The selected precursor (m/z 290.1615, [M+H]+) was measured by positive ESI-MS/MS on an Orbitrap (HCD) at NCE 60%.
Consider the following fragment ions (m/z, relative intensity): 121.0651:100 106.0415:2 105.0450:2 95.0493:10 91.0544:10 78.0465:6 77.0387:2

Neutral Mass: 289.1539
Diagnostic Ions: 121.0651 = methoxybenzyl; 91.0544 = benzyl/tropylium; 77.0387 = phenyl
Formula: C14H19N5O2
Rdbe: 8
Smiles: n1nc(N2CCCOCC2)n(Cc2ccc(OC)cc2)n1
